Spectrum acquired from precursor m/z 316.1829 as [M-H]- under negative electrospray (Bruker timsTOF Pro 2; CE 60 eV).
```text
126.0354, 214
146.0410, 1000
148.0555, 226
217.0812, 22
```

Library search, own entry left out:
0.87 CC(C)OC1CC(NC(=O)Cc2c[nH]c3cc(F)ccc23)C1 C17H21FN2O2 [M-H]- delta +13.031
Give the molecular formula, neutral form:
C18H24FN3O
Connectivity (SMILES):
CC(C)N1CCC(NC(=O)Cc2c[nH]c3cc(F)ccc23)CC1
